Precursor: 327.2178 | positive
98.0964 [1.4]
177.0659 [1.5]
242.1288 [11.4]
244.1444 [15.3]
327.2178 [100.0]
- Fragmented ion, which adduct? [M+H]+
- Elemental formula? C19H26N4O
- Major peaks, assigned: 244.1444 C14H18N3O+, 242.1288 C14H16N3O+
- Can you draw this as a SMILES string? c1c(C(=O)N2CCC(N3CCCCC3)CC2)nc2cc(C)ccn12
- MS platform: Orbitrap ID-X
- CE: NCE 20%
